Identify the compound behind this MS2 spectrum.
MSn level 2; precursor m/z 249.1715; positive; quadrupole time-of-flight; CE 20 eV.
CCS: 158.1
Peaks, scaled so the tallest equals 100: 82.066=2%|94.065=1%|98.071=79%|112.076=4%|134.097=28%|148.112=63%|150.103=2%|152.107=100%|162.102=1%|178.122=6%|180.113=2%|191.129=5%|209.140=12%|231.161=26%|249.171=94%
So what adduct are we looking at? [M+H]+. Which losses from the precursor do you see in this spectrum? H2O (water) to 231.161. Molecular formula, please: C13H20N4O. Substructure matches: alcohol; tertiary amine; piperidine; alkyne. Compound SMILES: CC#CCN1CCCC(O)(Cc2nncn2C)C1.
